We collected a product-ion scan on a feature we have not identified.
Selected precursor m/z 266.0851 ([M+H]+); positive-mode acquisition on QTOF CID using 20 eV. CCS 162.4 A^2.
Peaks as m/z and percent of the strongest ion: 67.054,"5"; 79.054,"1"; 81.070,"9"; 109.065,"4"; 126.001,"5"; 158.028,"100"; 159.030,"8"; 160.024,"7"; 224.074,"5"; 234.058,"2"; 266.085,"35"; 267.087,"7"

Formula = C13H15NO3S
Smiles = COC(=O)c1csc(NC(=O)CC2C=CCC2)c1
